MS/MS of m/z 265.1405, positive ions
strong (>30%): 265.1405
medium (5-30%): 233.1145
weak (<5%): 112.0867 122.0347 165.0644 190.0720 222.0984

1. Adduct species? [M+H]+
2. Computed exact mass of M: 264.1335
3. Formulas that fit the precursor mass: C11H24N2OS2 (+0.8 ppm), C11H16N6O2 (-0.9 ppm), C16H18F2O (+2.5 ppm), C6H16F4N6O (+4.0 ppm), C10H20N2O6 (+4.1 ppm); 6 CHNOPSFCl formulas within 5 ppm
4. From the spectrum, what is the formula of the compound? C11H16N6O2
5. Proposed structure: COCc1cc(=O)n2[nH]c(N3CCNCC3)nc2n1
6. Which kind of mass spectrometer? Orbitrap ID-X
7. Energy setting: 20% (normalized)
